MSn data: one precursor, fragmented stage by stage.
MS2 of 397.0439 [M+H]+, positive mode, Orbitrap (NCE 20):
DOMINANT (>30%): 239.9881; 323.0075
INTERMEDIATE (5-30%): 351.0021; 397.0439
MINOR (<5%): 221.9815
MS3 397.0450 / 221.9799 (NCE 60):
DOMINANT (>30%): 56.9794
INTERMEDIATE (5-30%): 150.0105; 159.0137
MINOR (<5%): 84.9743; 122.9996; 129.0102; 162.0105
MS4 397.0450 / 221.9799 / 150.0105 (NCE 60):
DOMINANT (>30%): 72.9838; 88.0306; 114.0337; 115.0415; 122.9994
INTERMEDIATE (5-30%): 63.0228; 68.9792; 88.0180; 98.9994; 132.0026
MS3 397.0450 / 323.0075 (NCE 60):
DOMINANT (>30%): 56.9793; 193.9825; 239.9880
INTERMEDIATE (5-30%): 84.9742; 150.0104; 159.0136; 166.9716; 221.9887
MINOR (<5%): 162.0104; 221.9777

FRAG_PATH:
C17H18ClN2O3S2+, minus C3H6O2 gives C14H12ClN2OS2+
FORMULA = C17H17ClN2O3S2
SMILES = CCOC(=O)C1CSCCN1C(=O)c1csc(-c2ccccc2Cl)n1
NAME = ethyl 4-[2-(2-chlorophenyl)-1,3-thiazole-4-carbonyl]thiomorpholine-3-carboxylate
